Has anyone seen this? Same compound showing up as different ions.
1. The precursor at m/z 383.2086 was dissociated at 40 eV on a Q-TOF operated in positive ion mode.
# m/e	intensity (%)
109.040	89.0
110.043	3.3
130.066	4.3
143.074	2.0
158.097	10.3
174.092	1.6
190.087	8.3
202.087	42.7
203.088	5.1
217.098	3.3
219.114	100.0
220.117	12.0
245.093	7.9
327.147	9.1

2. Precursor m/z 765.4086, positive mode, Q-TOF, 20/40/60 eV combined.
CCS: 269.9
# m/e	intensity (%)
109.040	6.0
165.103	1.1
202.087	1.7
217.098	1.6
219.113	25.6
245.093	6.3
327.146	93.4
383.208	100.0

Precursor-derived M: 382.2013 from 383.2086 as [M+H]+, 382.2007 from 765.4086 as [2M+H]+.
Candidate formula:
C21H26N4O3
Fragment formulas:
from the [2M+H]+ precursor, 383.208 C21H27N4O3+; 327.146 C17H19N4O3+; 245.093 C13H13N2O3+; 219.113 C12H15N2O2+; 109.040 C5H5N2O+
In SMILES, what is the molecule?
Cc1c(C(=O)N2CCc3c(cccc3N3CCOC3=O)C2)cnn1C(C)(C)C
